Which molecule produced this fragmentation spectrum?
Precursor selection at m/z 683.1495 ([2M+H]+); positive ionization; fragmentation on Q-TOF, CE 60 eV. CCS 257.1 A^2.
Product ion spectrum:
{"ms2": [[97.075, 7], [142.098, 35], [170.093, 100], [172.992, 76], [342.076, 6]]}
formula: C15H17Cl2N3O2
groups: lactam, tertiary amine, benzene ring, piperazine, aryl chloride
name: 8-[1-(3,4-dichlorophenyl)ethyl]-octahydro-1H-[1,4]diazino[1,2-a]pyrazine-3,4-dione
smiles: CC(c1ccc(Cl)c(Cl)c1)N1CCN2C(=O)C(=O)NCC2C1
